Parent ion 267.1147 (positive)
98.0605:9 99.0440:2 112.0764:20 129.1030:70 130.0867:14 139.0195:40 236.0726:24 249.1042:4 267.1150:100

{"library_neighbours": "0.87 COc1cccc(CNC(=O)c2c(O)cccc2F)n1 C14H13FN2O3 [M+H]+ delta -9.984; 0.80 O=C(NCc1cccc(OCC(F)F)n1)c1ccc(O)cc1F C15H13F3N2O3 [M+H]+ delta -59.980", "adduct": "[M+H]+", "neutral_mass": "266.1067", "formula": "C13H15FN2O3", "fragments": "249.1042 C13H14FN2O2+, 236.0726 C12H11FNO3+, 139.0195 C7H4FO2+, 129.1030 C6H13N2O+, 112.0764 C6H10NO+, 98.0605 C5H8NO+", "neutral_losses": "H2O (water) to 249.1042, CH5N (methylamine) to 236.0726", "smiles": "CN1CC(NC(=O)c2c(O)cccc2F)CCC1=O", "instrument": "Bruker timsTOF Pro 2", "collision_energy": "20 eV", "ccs": "160.5"}
